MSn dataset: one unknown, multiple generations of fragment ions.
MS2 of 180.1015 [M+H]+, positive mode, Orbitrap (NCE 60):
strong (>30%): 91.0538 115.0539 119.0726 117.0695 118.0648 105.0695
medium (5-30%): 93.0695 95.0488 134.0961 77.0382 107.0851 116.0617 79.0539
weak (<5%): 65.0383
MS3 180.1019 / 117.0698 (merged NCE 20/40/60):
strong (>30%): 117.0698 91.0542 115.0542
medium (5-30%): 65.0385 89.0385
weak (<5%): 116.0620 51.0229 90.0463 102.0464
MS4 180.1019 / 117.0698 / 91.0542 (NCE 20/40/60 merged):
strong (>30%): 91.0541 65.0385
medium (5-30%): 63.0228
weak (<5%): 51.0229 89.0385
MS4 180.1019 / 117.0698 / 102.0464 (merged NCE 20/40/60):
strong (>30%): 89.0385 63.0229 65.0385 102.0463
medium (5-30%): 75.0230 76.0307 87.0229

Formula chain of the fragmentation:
C10H14NO2+, minus CH5NO2 gives C9H9+, minus C2H2 gives C7H7+
C10H14NO2+, minus CH5NO2 gives C9H9+, minus CH3 gives C8H6+
Top-ranked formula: C10H13NO2
Identify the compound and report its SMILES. O=C(O)C(N)Cc1ccc(C)cc1
